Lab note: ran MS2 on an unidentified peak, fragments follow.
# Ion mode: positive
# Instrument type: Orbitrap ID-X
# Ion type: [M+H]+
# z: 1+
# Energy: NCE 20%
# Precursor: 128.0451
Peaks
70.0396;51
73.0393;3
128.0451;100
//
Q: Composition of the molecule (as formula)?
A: C4H5N3O2
Q: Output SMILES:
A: O=C(O)Cn1cncn1
Q: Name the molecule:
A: Azole-TP 1,2,4 triazole acetic acid
